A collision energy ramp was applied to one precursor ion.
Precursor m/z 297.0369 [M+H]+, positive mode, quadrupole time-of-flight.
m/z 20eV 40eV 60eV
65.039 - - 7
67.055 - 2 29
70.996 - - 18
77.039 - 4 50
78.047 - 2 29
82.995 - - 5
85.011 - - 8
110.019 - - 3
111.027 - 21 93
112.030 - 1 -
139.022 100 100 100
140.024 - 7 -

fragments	139.022 C7H7OS+; 111.027 C6H7S+
formula	C12H12N2O3S2
smiles	Cc1cc(C(=O)NCc2nc(C(=O)O)cs2)c(C)s1
